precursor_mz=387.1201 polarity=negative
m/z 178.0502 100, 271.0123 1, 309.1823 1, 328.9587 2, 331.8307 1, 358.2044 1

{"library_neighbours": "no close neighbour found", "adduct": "[M-H]-", "formula": "C19H20N2O7", "smiles": "COc1ccc(N2CC(C(=O)NCc3ccc(C(=O)O)o3)CC2=O)cc1OC", "name": "5-({[1-(3,4-dimethoxyphenyl)-5-oxopyrrolidin-3-yl]formamido}methyl)furan-2-carboxylic acid", "instrument": "Bruker timsTOF Pro 2", "collision_energy": "20 eV", "ccs": "199.0"}
